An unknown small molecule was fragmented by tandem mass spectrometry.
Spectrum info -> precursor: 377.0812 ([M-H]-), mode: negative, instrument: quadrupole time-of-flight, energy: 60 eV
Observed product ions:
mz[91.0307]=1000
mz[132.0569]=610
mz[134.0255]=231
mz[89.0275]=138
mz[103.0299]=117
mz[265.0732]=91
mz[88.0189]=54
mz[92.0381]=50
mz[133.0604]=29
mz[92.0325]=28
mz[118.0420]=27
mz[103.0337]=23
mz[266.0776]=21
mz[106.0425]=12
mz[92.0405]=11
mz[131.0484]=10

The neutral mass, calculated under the [M-H]- assumption, is 377.0812 + 1.0073 = 378.0885 Da.
formula_candidates=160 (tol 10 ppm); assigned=C20H15ClN4O2; error=+0.3 ppm; rdbe=15
Explained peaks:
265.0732 C14H9N4O2-, loss of C6H5Cl
134.0255 C7H4NO2-, loss of C13H10ClN3
132.0569 C7H6N3-, loss of C13H8ClNO2
103.0299 C6H3N2-, loss of C14H11ClN2O2
89.0275 C6H3N-, loss of C14H11ClN3O2
88.0189 C6H2N-, loss of C14H12ClN3O2
Fragment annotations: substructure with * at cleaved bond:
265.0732 *Oc1ccc(NC(=O)c2ccc3nnc(C)n3c2)cc1
134.0255 *Oc1ccc(NC(*)=O)cc1
132.0569 *c1ccc2nnc(C)n2c1
89.0275 *Nc1ccc(*)cc1
Spectrum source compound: Cc1nnc2ccc(C(=O)Nc3ccc(Oc4ccccc4Cl)cc3)cn12, C20H15ClN4O2.
